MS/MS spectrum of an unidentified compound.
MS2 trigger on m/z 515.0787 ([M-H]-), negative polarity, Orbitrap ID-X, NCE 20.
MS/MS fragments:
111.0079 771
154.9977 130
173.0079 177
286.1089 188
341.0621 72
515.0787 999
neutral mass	516.0874
precursor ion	C20H22BCl2N2O9-
formula	C20H23BCl2N2O9
rdbe	10
class	Benzoic acids and derivatives
groups	carboxylic acid; lactone; amide; benzene ring; aryl chloride
smiles	CC(C)CC(NC(=O)CNC(=O)c1cc(Cl)ccc1Cl)B1OC(=O)C(CC(=O)O)(CC(=O)O)O1
name	Ixazomib
